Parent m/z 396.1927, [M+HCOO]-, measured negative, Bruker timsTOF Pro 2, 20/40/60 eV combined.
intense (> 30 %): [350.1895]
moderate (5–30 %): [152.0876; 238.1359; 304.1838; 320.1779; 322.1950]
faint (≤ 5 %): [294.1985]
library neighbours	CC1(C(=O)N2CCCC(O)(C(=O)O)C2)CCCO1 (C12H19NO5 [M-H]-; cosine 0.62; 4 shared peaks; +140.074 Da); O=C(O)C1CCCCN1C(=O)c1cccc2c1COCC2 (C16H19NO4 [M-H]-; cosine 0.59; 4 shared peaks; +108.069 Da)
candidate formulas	C13H27ClFN7O (-1.3 ppm), C15H31Cl2N5 (-3.3 ppm), C18H26FN3O3 (-3.8 ppm), C11H26FN9OS (-5.7 ppm), C10H25N9O5 (-9.6 ppm); 30 CHNOPSFCl formulas within 10 ppm
formula	C18H26FN3O3
name	N-({3-[(dimethylamino)methyl]-4-fluorophenyl}methyl)-2-(3-hydroxy-2-oxoazepan-1-yl)acetamide
smiles	CN(C)Cc1cc(CNC(=O)CN2CCCCC(O)C2=O)ccc1F
